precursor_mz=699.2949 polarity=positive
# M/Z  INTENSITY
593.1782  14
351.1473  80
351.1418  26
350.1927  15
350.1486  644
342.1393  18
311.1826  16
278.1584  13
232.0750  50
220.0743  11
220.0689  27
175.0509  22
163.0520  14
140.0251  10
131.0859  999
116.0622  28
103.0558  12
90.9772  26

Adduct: [2M+H]+
Formula: C20H19N3O3
Fragments: 350.1486 C20H20N3O3+; 232.0750 C16H10NO+; 131.0859 C10H11+
Smiles: O=C(COc1ccc(-c2nnco2)cc1)NC(c1ccccc1)C1CC1
Name: N-[cyclopropyl(phenyl)methyl]-2-[4-(1,3,4-oxadiazol-2-yl)phenoxy]acetamide
Instrument: Bruker timsTOF Pro 2
Collision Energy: 40 eV
Ccs: 249.5
